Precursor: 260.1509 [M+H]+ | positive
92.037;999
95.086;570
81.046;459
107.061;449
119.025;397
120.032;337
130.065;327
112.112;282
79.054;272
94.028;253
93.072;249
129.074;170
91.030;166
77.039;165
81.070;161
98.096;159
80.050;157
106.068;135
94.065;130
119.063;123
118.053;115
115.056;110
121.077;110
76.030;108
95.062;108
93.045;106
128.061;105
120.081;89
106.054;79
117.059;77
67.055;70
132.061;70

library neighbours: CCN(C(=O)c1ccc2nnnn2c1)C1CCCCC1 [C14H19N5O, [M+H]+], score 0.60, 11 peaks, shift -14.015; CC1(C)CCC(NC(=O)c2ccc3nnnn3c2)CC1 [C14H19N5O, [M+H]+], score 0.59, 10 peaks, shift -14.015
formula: C13H17N5O
smiles: CC1CCC(C)(C)N1C(=O)c1ccc2nnnn2c1
instrument: Bruker timsTOF Pro 2
collision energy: 60 eV
ccs: 162.4
